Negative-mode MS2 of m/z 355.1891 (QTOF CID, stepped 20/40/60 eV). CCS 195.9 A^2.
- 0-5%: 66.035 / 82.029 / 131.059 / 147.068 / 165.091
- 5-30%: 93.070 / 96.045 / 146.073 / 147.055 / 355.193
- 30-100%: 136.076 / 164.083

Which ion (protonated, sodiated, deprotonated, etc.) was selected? [M-H]-
Which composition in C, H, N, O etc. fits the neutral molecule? C18H24N6O2
In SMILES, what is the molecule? C#CCCC1(CCC(=O)NC2CCC(=O)N(C)C2c2nccn2C)N=N1
